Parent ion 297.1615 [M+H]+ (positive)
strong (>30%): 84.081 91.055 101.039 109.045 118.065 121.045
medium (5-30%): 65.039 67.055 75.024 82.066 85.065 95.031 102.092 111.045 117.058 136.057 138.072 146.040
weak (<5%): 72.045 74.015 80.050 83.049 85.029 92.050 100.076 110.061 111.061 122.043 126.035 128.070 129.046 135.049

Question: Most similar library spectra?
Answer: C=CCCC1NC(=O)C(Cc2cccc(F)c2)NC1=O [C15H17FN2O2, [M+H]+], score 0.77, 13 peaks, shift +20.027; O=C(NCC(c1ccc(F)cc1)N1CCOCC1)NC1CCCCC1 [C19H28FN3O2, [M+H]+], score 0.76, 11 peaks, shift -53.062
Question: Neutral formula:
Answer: C15H21FN2O3
Question: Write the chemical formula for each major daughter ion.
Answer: 138.072 C8H9FN+, 121.045 C8H6F+, 118.065 C8H8N+, 117.058 C8H7N+, 109.045 C7H6F+, 101.039 C8H5+, 91.055 C7H7+, 84.081 C5H10N+
Question: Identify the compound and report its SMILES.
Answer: COC(CNC(=O)N1CCCC1CO)c1ccc(F)cc1
Question: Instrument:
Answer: Bruker timsTOF Pro 2
Question: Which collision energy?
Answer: 60 eV
Question: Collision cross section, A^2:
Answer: 168.4
